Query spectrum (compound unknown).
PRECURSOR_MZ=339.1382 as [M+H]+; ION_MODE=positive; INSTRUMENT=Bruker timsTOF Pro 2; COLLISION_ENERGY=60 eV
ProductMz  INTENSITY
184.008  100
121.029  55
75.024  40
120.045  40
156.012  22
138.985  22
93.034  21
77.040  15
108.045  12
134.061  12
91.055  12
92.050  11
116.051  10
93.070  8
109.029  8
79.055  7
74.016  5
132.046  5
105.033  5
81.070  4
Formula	C16H22N2O4S
Smiles	CC1N(C(=O)c2ccc(S(N)(=O)=O)cc2)CCC12CCOCC2
